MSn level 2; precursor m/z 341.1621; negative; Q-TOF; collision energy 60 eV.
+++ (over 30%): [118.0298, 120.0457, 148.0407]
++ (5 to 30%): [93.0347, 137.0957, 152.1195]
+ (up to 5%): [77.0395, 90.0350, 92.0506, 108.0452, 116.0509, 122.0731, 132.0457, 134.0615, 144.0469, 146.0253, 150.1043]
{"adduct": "[M-H]-", "candidate_formulas": "C18H22N4O3 (+0.5 ppm), C13H23ClN8O (+3.0 ppm), C14H28ClFN2O4 (-8.1 ppm), C18H27FO3S (+8.4 ppm); 48 CHNOPSFCl formulas within 10 ppm", "formula": "C18H22N4O3", "fragments": "148.0407 C8H6NO2-, 120.0457 C7H6NO-, 118.0298 C7H4NO-", "smiles": "n1c(C(C)(C)C)cc(NC(=O)CN2C(=O)COc3ccccc32)n1C"}
